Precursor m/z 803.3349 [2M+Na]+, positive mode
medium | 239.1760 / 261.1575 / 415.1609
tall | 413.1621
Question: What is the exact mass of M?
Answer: 390.1726
Question: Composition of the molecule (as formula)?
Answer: C19H26N4O3S
Question: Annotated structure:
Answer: O=C(C(O)C1CCCCC1)N1CCN(Cc2nc(-c3cccs3)no2)CC1
Question: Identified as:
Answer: 2-cyclohexyl-2-hydroxy-1-(4-{[3-(thiophen-2-yl)-1,2,4-oxadiazol-5-yl]methyl}piperazin-1-yl)ethan-1-one
Question: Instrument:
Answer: Bruker timsTOF Pro 2
Question: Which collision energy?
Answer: 20/40/60 eV combined
Question: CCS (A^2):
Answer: 271.4
